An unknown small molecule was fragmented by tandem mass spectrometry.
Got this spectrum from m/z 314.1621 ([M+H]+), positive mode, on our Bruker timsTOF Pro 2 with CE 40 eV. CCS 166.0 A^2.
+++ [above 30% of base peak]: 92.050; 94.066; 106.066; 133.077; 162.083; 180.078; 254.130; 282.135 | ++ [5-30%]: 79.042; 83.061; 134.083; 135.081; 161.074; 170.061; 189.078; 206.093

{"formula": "C16H19N5O2", "name": "methyl 6-{4-[(pyridin-3-yl)methyl]piperazin-1-yl}pyridazine-3-carboxylate", "smiles": "COC(=O)c1ccc(N2CCN(Cc3cccnc3)CC2)nn1"}
